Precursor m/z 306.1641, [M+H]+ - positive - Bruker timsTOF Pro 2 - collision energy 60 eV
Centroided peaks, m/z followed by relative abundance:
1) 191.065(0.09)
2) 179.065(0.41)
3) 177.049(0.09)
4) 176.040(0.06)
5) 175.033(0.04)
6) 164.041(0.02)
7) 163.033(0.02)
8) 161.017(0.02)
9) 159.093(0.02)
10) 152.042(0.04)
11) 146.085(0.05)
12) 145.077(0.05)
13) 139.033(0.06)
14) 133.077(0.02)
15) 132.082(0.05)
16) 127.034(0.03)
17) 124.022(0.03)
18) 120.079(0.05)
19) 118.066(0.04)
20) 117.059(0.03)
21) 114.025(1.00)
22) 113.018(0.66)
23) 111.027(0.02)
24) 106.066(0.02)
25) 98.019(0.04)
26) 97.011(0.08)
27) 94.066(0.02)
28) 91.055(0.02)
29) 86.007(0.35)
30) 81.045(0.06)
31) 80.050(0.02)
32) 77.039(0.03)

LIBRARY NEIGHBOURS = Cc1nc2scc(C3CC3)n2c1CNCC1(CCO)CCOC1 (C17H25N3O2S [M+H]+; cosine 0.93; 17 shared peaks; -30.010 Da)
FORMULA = C16H23N3OS
PRECURSOR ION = C16H24N3OS+
FRAGMENTS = 191.065 C10H11N2S+, 179.065 C9H11N2S+, 177.049 C9H9N2S+, 176.040 C9H8N2S+, 175.033 C9H7N2S+, 152.042 C7H8N2S+, 139.033 C6H7N2S+
SMILES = Cc1nc2scc(C3CC3)n2c1CNC1COCC1(C)C
